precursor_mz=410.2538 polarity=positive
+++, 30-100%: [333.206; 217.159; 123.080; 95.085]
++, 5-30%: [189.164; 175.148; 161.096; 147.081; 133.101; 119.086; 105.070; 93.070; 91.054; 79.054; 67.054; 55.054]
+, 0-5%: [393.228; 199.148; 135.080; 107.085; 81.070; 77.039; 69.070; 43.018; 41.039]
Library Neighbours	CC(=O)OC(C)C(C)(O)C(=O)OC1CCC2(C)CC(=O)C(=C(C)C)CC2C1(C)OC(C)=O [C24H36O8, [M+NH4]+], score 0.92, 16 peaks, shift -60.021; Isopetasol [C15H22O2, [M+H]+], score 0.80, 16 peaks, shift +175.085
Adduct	[M+NH4]+
Neutral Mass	392.2199
Formula	C22H32O6
Precursor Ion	C22H36NO6+
Fragments	333.206 C20H29O4+, 217.159 C15H21O+, 123.080 C8H11O+, 95.085 C7H11+, 67.054 C5H7+
Class	Sesquiterpenoids
Np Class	Terpenoids; Sesquiterpenoids
Smiles	CC(=O)OC1(C)C(OC(=O)C2(C)OC2C)CCC2(C)CC(=O)C(=C(C)C)CC21
Instrument	Orbitrap ID-X, MSn scans merged into one pseudo-MS2
Collision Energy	stepped or merged NCE 15/20/40/60
